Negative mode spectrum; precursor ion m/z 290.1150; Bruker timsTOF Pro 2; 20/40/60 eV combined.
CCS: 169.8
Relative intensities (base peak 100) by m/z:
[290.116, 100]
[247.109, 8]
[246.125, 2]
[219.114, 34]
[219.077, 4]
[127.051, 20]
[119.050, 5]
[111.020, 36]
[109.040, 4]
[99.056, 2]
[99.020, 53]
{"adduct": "[M-H]-", "formula": "C14H17N3O4", "smiles": "O=C(CCC1NC(=O)NC1=O)NC1CCCc2occc21", "name": "3-(2,5-dioxoimidazolidin-4-yl)-N-(4,5,6,7-tetrahydro-1-benzofuran-4-yl)propanamide"}
